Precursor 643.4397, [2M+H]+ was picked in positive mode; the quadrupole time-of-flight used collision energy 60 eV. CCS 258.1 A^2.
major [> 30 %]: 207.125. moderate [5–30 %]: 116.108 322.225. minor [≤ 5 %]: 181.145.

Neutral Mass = 321.2165
Precursor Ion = C32H55N10O4+
Fragments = 322.225 C16H28N5O2+, 207.125 C10H15N4O+, 116.108 C6H14NO+
Formula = C16H27N5O2
Rdbe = 6
Groups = alcohol; urea; pyrrolidine
Smiles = n12c(nnc1C(C)C)CCC(NC(=O)N1CCCC1CCO)C2
